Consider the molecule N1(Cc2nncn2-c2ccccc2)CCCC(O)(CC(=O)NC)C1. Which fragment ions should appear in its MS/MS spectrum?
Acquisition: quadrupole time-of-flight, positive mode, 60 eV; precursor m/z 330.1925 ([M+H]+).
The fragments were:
m/z:79.0544 rel_int:8 id:C6H7+
m/z:80.0496 rel_int:8 id:C5H6N+
m/z:81.0701 rel_int:16 id:C6H9+
m/z:82.0652 rel_int:8 id:C5H8N+
m/z:91.0544 rel_int:14 id:C7H7+
m/z:94.0654 rel_int:11 id:C6H8N+
m/z:96.0811 rel_int:68 id:C6H10N+
m/z:108.0813 rel_int:29 id:C7H10N+
m/z:110.0968 rel_int:14 id:C7H12N+
m/z:111.0440 rel_int:6 id:C6H7O2+
m/z:112.0760 rel_int:100 id:C6H10NO+
m/z:119.0494 rel_int:6
m/z:124.0759 rel_int:27 id:C7H10NO+
m/z:136.0762 rel_int:53 id:C8H10NO+
m/z:138.0919 rel_int:23 id:C8H12NO+
m/z:167.1184 rel_int:22 id:C9H15N2O+
Ion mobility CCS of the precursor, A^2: 178.5
